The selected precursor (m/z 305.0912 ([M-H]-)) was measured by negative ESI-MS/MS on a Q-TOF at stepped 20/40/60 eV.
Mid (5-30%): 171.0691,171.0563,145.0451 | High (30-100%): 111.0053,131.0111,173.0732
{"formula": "C16H13F3N2O", "smiles": "O=C(Nc1ccc2c(c1)CCCN2)c1ccc(F)c(F)c1F"}
